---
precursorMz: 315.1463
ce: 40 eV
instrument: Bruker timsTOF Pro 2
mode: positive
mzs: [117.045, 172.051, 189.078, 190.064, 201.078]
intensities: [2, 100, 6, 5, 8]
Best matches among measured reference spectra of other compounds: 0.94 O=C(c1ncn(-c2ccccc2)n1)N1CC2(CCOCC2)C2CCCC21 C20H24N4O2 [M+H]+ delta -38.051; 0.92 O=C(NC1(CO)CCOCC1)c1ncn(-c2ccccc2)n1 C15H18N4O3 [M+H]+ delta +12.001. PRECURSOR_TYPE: [M+H]+. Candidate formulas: C16H18N4O3 (+3.6 ppm), C8H23ClN8OS (-4.4 ppm), C13H24F2O4S (+8.6 ppm); 39 CHNOPSFCl formulas within 10 ppm. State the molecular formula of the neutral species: C16H18N4O3. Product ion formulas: 201.078 C10H9N4O+; 189.078 C9H9N4O+; 172.051 C9H6N3O+. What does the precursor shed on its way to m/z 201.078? C6H10O2. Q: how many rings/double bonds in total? 10. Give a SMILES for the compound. CC1(C(=O)O)CCN(C(=O)c2ncn(-c3ccccc3)n2)CC1.
